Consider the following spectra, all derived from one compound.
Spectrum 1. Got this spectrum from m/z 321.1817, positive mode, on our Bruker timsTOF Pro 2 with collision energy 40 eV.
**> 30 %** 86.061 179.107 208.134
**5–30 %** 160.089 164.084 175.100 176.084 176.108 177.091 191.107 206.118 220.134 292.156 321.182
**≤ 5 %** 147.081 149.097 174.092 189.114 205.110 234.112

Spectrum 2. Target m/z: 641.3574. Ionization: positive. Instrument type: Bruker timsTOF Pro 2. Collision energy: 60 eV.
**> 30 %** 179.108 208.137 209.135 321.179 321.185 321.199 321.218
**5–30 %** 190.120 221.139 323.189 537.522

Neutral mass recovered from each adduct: 320.1744 from 321.1817 as [M+H]+; 320.1751 from 641.3574 as [2M+H]+.
{"formula": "C17H24N2O4", "fragments": "from the [2M+H]+ precursor, 321.179 C17H25N2O4+; 179.108 C11H15O2+", "smiles": "COc1cc2c(cc1OC)CCN(C(=O)C1CNCCO1)CC2"}
